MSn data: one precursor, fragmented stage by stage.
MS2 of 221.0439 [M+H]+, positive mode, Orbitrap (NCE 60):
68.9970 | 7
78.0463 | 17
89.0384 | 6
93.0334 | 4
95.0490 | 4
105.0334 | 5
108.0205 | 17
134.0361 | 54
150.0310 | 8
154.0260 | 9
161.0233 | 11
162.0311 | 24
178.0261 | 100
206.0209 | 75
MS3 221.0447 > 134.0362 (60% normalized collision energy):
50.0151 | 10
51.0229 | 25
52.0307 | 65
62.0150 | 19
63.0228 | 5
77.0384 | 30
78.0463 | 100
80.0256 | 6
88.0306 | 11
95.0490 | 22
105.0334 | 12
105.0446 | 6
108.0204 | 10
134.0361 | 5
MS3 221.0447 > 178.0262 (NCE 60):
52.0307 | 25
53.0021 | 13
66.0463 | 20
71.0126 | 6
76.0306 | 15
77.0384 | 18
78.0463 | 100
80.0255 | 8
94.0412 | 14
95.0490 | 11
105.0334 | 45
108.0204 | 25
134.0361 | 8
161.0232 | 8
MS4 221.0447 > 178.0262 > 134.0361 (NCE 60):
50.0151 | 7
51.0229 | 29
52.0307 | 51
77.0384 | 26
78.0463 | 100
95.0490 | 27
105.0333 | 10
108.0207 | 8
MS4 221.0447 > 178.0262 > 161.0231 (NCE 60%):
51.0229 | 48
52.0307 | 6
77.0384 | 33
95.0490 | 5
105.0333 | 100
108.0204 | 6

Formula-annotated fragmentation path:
C11H9O5+ -(C3H3O3)-> C8H6O2+
C11H9O5+ -(C2H3O)-> C9H6O4+ -(CO2)-> C8H6O2+
C11H9O5+ -(C2H3O)-> C9H6O4+ -(HO)-> C9H5O3+
- Predicted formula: C11H8O5
- Deduced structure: COc1cccc2oc(C(=O)O)cc(=O)c12
- What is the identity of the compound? 5-METHOXY-4-OXO-4H-CHROMENE-2-CARBOXYLIC ACID
